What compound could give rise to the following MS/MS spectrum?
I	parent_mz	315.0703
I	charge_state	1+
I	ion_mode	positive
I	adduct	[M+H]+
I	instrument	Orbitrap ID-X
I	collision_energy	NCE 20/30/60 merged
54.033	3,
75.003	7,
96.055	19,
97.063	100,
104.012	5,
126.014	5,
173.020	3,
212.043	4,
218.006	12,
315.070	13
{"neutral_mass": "314.0627", "formula": "C12H9F3N4O3", "groups": "amide; nitro; benzene ring; pyrazole; trifluoromethyl", "name": "N-(1-methyl-1H-pyrazol-3-yl)-2-nitro-4-(trifluoromethyl)benzamide", "smiles": "Cn1ccc(NC(=O)c2ccc(C(F)(F)F)cc2[N+](=O)[O-])n1"}
